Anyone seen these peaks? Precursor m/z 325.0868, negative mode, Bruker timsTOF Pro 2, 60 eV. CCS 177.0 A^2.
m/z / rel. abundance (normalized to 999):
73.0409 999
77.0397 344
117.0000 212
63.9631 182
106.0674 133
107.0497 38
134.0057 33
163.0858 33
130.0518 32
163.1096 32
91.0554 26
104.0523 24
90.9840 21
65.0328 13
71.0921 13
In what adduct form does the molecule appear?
[M-H]-
What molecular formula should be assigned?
C14H18N2O5S
Which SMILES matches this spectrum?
c1(CNC(=O)N(C)C2CCS(=O)(=O)C2)cccc(C(=O)O)c1
